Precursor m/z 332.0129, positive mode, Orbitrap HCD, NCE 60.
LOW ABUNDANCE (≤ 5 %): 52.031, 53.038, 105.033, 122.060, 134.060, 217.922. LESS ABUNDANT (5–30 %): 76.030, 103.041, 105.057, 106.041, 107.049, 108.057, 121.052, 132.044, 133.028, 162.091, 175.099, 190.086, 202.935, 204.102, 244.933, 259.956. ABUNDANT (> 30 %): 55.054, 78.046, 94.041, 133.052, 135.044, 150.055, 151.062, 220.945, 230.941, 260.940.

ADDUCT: [M+H]+
FORMULA: C12H14INO2
NAME: 2-(2-iodo-3-methoxyphenyl)-4,4-dimethyl-4,5-dihydro-1,3-oxazole
SMILES: COc1cccc(C2=NC(C)(C)CO2)c1I
